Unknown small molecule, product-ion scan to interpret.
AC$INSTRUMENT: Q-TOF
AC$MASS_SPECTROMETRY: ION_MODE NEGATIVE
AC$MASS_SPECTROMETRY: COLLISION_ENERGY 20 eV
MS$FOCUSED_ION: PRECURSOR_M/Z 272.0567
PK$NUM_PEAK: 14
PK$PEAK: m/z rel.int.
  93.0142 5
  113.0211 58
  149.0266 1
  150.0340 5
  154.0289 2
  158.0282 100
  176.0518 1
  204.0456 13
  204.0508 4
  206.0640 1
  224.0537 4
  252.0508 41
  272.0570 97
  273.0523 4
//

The [M-H]- assignment implies a neutral mass of 272.0567 + 1.0073 = 273.0640 Da.
Neutral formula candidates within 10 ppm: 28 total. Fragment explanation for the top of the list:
C10H7F4N5 +0.8 ppm, 44%
C12H13F2NO2S +1.7 ppm, 87%
C9H14F3NO3S -2.5 ppm, 69%
C6H16ClN5O3S -8.3 ppm, 48%
C7H16FN3O3S2 +8.3 ppm, 50%
Assigned: C12H13F2NO2S; ppm error +1.7; rings + double bonds 6.
Diagnostic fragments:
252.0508 C12H11FNO2S-, loss of hydrogen fluoride (FH)
204.0456 C11H7FNO2-, loss of CH5FS
158.0282 C6H8NO2S-, loss of C6H4F2
113.0211 C6H3F2-, loss of C6H9NO2S
93.0142 C6H2F-, loss of C6H10FNO2S
This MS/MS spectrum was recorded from O=C(NCC1(O)CCSC1)c1cccc(F)c1F, which has the formula C12H13F2NO2S.
The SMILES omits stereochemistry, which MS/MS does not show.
